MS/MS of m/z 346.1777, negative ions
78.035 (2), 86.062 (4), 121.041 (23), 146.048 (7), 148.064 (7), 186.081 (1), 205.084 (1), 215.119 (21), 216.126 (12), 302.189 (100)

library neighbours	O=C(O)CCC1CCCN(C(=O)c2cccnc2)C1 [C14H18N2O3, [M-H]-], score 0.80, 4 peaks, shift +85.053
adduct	[M-H]-
neutral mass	347.1845
formula	C18H25N3O4
fragments	302.189 C17H24N3O2-; 215.119 C13H15N2O-; 121.041 C6H5N2O-; 86.062 C4H8NO-
smiles	CC(NC(=O)c1ccc(C(=O)O)cn1)C1(N2CCOCC2)CCCC1
instrument	Bruker timsTOF Pro 2
collision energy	40 eV
ccs	196.4
